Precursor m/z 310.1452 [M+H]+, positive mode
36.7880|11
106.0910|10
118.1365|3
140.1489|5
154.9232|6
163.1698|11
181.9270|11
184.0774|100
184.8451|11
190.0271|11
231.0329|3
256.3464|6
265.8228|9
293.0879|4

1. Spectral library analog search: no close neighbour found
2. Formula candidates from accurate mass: C16H20FNO4 (+0.9 ppm), C9H20FN7O2S (-1.3 ppm), C12H25ClN3O2P (+2.0 ppm), C7H19F4N7S (+6.6 ppm), C13H20N5O2P (+8.0 ppm); 31 CHNOPSFCl formulas within 10 ppm
3. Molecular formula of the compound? C16H20FNO4
4. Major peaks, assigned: 184.0774 C9H11FNO2+
5. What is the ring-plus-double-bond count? 7
6. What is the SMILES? COc1ccc(CC(=O)NC2CCC(C(=O)O)CC2)cc1F
7. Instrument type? Bruker timsTOF Pro 2
8. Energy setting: 20 eV
9. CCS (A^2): 203.5
